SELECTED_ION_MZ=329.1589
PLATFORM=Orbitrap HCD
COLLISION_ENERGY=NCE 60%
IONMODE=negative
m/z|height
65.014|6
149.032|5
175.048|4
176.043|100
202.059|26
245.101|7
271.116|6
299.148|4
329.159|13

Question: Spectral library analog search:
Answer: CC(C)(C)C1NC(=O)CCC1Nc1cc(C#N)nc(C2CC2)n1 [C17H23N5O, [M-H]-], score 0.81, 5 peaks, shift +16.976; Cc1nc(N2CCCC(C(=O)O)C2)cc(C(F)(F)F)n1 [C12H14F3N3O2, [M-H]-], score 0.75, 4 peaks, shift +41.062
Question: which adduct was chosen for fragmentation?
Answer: [M-H]-
Question: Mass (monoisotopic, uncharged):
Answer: 330.1667
Question: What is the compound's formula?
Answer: C15H21F3N4O
Question: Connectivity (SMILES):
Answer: FC(F)(F)c1cc(NC2CCN(C3CCOCC3)C2)nc(C)n1
